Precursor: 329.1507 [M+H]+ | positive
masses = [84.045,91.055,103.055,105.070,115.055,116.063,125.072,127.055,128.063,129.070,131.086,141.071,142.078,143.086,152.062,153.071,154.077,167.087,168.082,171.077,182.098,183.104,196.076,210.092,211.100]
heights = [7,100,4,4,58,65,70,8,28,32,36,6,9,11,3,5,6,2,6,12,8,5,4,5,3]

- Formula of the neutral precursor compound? C18H20N2O4
- What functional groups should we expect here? ester; benzene ring; pyrimidine
- Translate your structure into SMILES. Cc1cccc(C2(C(=O)OCc3cc(=O)n(C)c(=O)n3C)CC2)c1
- Library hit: (1,3-dimethyl-2,6-dioxo-1,2,3,6-tetrahydropyrimidin-4-yl)methyl 1-(3-methylphenyl)cyclopropane-1-carboxylate
- Instrument: Bruker timsTOF Pro 2
- Which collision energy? 60 eV
- Collision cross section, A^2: 173.4
